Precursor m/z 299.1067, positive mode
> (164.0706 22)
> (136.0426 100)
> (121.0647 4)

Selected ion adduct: [M+H]+
What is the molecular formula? C13H18N2O4S
Determine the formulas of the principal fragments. 164.0706 C9H10NO2+; 136.0426 C4H10NO2S+; 121.0647 C8H9O+
What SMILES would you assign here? N(C(=O)NCCc1ccc(O)cc1)C1CCS(=O)(=O)C1
Instrument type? Orbitrap ID-X
Which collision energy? 15% (normalized)
